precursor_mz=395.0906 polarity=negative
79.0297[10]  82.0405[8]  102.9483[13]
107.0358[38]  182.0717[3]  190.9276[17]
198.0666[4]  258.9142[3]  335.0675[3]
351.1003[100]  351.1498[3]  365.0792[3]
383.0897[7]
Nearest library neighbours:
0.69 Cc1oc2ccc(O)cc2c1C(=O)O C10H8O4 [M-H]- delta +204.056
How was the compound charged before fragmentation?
[M-H]-
Formula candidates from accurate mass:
C14H17F4N4O3P (+1.1 ppm), C20H25ClO2S2 (-1.4 ppm), C20H17ClN4O3 (-2.6 ppm), C10H18Cl2F4N8 (+2.8 ppm), C15H20ClF3N4OS (-5.0 ppm); 103 CHNOPSFCl formulas within 5 ppm
What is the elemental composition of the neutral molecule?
C20H17ClN4O3
Assign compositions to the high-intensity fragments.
383.0897 C19H16ClN4O3-; 365.0792 C19H14ClN4O2-; 351.1003 C19H16ClN4O-; 198.0666 C11H8N3O-; 82.0405 C3H4N3-; 79.0297 C4H3N2-
Functional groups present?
carboxylic acid, methoxy, benzene ring, aryl chloride
Identify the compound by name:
I-BET762 carboxylic acid
Assigned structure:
COc1ccc2c(c1)C(c1ccc(Cl)cc1)=NC(CC(=O)O)c1nnc(C)n1-2
Which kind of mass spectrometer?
Orbitrap ID-X
Collision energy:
NCE 15/20/60 merged
